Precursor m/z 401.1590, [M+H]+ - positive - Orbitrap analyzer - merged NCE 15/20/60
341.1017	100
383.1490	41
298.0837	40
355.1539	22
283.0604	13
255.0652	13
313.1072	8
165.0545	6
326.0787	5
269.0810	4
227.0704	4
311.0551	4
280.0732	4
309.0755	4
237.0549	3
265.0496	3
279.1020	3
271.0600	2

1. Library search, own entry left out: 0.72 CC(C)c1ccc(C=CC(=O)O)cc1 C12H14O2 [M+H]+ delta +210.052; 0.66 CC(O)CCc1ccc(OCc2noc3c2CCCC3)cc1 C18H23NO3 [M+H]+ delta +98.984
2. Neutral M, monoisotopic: 400.1522
3. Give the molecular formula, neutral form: C22H24O7
4. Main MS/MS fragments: 383.1490 C22H23O6+; 355.1539 C21H23O5+; 341.1017 C19H17O6+; 313.1072 C18H17O5+; 298.0837 C17H14O5+; 283.0604 C16H11O5+; 255.0652 C15H11O4+; 165.0545 C9H9O3+
5. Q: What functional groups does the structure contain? ketone, alcohol, methoxy, benzene ring
6. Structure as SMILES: COC1=C(OC)C(=O)C23C(=C1)CC(C)C2(C)C(O)c1cc2c(c(OC)c13)OCO2
7. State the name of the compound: Heteroclitin G
